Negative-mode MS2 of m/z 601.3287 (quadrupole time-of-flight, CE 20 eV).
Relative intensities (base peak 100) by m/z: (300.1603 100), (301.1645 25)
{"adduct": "[2M-H]-", "neutral_mass": "301.1678", "formula": "C18H23NO3", "fragments": "300.1603 C18H22NO3-", "rdbe": "8"}
